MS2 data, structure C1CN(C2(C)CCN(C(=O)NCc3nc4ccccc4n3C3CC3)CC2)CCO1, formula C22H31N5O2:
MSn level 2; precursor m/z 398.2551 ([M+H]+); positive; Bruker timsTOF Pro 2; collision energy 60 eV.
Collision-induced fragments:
STRONG (above 30% of base peak): [171.0926 [C11H11N2+]]
MEDIUM (5-30%): [130.0634	131.0623 [C8H7N2+]	143.0617 [C9H7N2+]	156.0692 [C10H8N2+]	169.0769 [C11H9N2+]	214.0986 [C12H12N3O+]]
WEAK (below 5%): [88.0770 [C4H10NO+]]
CCS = 205.0
